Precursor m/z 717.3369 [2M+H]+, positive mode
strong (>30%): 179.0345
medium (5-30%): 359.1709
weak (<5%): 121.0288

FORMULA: C18H22N4O4
FRAGMENTS: 359.1709 C18H23N4O4+; 179.0345 C9H7O4+
NAME: 2-{4-[4-(5-ethyl-1H-1,2,4-triazol-3-yl)piperidine-1-carbonyl]phenoxy}acetic acid
SMILES: O(CC(=O)O)c1ccc(C(=O)N2CCC(c3n[nH]c(CC)n3)CC2)cc1
INSTRUMENT: Bruker timsTOF Pro 2
COLLISION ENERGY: 60 eV
CCS: 262.4
